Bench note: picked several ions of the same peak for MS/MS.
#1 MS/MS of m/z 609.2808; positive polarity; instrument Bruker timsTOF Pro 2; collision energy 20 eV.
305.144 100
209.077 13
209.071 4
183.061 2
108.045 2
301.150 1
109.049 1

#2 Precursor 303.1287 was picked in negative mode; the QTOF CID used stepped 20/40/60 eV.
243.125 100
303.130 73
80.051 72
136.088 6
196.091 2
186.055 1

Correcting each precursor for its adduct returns 304.1368 from 609.2808 as [2M+H]+; 304.1360 from 303.1287 as [M-H]-.
Formula: C15H20N4OS
Fragments: from the [M-H]- precursor, 243.125 C13H15N4O-; 136.088 C7H10N3-; 80.051 C5H6N-
Smiles: CCn1cc(C2CSCCN2C(=O)c2c[nH]cc2C)cn1
Name: 3-(1-ethyl-1H-pyrazol-4-yl)-4-(4-methyl-1H-pyrrole-3-carbonyl)thiomorpholine
